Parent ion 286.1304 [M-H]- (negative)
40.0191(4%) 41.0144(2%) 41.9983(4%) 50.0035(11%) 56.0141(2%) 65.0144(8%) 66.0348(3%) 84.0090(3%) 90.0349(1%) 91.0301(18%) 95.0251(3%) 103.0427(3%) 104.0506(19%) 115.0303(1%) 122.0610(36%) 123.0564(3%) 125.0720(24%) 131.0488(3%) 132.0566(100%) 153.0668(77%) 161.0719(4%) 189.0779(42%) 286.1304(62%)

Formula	C14H17N5O2
Precursor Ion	C14H16N5O2-
Rdbe	9
Smiles	O=C(CNC(=O)C1CCCN1)Nc1ccc2cn[nH]c2c1
Instrument	Orbitrap ID-X, MSn scans merged into one pseudo-MS2
Collision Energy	stepped or merged NCE 20/30/40/60
